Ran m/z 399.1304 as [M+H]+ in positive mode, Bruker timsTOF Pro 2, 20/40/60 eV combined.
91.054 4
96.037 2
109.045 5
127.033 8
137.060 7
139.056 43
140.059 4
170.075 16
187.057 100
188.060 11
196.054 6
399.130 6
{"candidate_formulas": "C12H23F4N2O6P (+0.3 ppm), C15H14F4N8O (+1.1 ppm), C17H20F2N4O3S (+1.8 ppm), C22H17F3N2O2 (-2.7 ppm), C10H25Cl2FN6O5 (-4.1 ppm); 170 CHNOPSFCl formulas within 10 ppm", "formula": "C17H20F2N4O3S", "fragments": "187.057 C9H9F2O2+; 170.075 C7H12N3S+; 139.056 C8H8FO+", "diagnostic_ions": "91.054 = benzyl/tropylium", "rdbe": "9", "smiles": "COc1ccc(CNC(=O)N2CCN(c3nccs3)CC2)c(OC(F)F)c1"}
